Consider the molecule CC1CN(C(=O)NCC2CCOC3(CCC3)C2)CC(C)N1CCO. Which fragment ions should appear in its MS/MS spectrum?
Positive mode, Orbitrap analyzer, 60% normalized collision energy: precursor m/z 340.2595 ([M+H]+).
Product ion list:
42.034 <4> 56.049 <7> 58.065 <11> 60.044 <2> 67.054 <5> 70.065 <4> 72.080 <7> 79.054 <4> 81.070 <3> 84.080 <32> 88.075 <8> 93.070 <3> 95.085 <2> 98.096 <22> 100.112 <2> 102.091 <100> 159.149 <57> 167.118 <3>
